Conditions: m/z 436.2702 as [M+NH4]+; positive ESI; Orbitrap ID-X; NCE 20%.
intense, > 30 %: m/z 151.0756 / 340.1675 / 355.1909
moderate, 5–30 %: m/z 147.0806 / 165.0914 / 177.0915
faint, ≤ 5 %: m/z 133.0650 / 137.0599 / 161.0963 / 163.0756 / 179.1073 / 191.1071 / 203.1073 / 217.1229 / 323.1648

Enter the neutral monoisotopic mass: 418.2355. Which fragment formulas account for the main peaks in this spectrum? 355.1909 C22H27O4+, 165.0914 C10H13O2+, 151.0756 C9H11O2+. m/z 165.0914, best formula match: C10H13O2+. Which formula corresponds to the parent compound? C24H34O6. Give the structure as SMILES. COCC(Cc1ccc(OC)c(OC)c1)C(COC)Cc1ccc(OC)c(OC)c1. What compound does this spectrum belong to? Phyllanthin. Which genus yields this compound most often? Phyllanthus.
